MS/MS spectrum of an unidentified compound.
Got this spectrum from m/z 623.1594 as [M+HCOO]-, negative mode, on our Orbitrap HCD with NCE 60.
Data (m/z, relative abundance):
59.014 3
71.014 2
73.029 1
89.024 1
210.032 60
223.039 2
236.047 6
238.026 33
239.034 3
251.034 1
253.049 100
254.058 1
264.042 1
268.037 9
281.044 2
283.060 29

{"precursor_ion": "C28H31O16-", "diagnostic_ions": "59.014 = acetate or sugar cross-ring ion", "formula": "C27H30O14", "rdbe": "13", "class": "Anthraquinones", "smiles": "COc1c(CO)c(OC2OC(COC3OCC(O)C(O)C3O)C(O)C(O)C2O)cc2c1C(=O)c1ccccc1C2=O", "name": "damnacanthol-3-O-beta-primeveroside", "main_family": "Rubiaceae"}
